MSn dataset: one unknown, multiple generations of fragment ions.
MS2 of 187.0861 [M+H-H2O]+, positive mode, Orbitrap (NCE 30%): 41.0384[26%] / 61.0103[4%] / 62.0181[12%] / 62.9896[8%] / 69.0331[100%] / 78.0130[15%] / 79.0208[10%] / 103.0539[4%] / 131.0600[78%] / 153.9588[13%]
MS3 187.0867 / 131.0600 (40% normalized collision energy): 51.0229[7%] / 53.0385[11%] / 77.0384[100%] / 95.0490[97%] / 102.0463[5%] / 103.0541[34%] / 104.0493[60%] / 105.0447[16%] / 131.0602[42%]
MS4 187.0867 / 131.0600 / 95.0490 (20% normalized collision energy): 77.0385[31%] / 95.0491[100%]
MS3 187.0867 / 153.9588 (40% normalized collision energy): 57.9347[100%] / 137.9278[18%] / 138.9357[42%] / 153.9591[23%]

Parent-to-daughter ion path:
C11H11N2O+, minus C3H4O gives C8H7N2+
Formula	C11H12N2O2
Smiles	C(=O)(O)C(C)Cn1ncc2ccccc21
